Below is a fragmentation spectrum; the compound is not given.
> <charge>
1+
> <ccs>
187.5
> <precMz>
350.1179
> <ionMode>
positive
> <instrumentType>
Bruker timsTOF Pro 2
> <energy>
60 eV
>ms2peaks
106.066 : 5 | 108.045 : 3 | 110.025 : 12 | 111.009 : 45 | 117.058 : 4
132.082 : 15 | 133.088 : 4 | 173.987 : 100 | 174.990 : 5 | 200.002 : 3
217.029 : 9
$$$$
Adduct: [M+H]+
Neutral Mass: 349.1096
Formula: C16H19N3O4S
Groups: amide, aniline nitrogen, sulfonamide, benzene ring, furan
Smiles: c1cc(C(=O)NCCN2CCCc3ccccc32)oc1S(N)(=O)=O
